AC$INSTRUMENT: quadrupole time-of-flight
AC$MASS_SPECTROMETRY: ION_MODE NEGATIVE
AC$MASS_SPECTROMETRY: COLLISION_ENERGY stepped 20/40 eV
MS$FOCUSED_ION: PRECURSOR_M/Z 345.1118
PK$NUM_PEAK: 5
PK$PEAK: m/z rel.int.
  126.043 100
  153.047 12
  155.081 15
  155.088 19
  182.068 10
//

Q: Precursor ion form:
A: [M-H]-
Q: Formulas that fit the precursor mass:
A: C17H27ClOS2 (-0.3 ppm), C12H24F2N2O3S2 (-1.6 ppm), C17H19ClN4O2 (-1.7 ppm), C17H21F3O2S (-6.8 ppm); 88 CHNOPSFCl formulas within 10 ppm
Q: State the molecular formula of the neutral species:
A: C17H19ClN4O2
Q: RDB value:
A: 10
Q: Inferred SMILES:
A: CCNC(=O)CN(CC)C(=O)c1ccnc(-c2ccc(Cl)cc2)n1
